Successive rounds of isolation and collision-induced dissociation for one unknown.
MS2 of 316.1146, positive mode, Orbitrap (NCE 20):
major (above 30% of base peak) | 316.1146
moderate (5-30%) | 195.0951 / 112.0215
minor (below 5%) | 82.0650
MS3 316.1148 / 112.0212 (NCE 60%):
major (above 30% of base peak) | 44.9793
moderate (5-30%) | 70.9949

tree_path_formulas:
C13H22N3O2S2+, minus C8H16N2O2S gives C5H6NS+
{"adduct": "[M+H]+", "formula": "C13H21N3O2S2", "smiles": "Cc1nc(CN2CCC(NS(=O)(=O)C3CC3)CC2)cs1"}
